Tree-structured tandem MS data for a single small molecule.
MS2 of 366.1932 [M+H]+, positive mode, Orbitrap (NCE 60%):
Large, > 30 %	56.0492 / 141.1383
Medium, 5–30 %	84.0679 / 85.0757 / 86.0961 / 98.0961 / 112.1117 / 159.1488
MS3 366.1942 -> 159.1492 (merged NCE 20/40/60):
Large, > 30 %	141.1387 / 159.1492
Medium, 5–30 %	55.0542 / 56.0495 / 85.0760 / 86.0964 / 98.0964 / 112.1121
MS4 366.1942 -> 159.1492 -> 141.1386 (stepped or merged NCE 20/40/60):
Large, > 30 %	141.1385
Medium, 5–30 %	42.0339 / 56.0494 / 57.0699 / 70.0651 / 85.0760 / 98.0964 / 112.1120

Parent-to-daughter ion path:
C19H29ClN3O2+ -(C11H10ClNO)-> C8H19N2O+ -(H2O)-> C8H17N2+
1. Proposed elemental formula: C19H28ClN3O2
2. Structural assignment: c1cc(C2CC(NC(=O)N3CCN(CC(C)(C)O)CC3)C2)ccc1Cl
